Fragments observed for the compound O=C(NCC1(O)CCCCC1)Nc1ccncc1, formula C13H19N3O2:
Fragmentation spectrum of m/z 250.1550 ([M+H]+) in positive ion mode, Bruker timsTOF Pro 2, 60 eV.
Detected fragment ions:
mz[95.061]=1.00 "C5H7N2+"
mz[121.040]=0.26 "C6H5N2O+"
mz[78.034]=0.24 "C5H4N+"
mz[93.045]=0.04 "C5H5N2+"
mz[68.050]=0.03 "C4H6N+"
Collision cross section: 162.1
